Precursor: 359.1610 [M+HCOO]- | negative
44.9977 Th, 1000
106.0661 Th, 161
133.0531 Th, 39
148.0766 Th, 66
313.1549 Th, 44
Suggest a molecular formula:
C18H22N2O3
Predicted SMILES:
COc1ccccc1C(CNC(=O)Nc1cccc(C)c1)OC
Instrument:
Orbitrap ID-X, MSn scans merged into one pseudo-MS2
Energy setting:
merged NCE 15/20/40/60
